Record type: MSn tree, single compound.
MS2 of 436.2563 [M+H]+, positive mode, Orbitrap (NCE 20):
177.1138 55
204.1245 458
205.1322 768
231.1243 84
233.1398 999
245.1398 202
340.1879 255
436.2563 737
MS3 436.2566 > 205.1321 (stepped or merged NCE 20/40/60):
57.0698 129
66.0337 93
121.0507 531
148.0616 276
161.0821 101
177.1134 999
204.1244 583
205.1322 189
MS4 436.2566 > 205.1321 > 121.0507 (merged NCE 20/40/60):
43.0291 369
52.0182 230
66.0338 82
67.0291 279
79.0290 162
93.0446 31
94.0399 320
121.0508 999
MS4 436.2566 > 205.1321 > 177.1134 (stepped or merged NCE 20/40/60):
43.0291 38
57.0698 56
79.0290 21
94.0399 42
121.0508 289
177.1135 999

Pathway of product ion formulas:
C22H30N9O+ -(C12H15N4O)-> C10H15N5+ -(C5H10N)-> C5H5N4+
C22H30N9O+ -(C12H15N4O)-> C10H15N5+ -(CH2N)-> C9H13N4+
- Formula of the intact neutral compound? C22H29N9O
- Translate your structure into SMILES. CN(C(=O)c1ccc(N2CCCC2)nn1)C1CN(c2ccc3nnc(C(C)(C)C)n3n2)C1
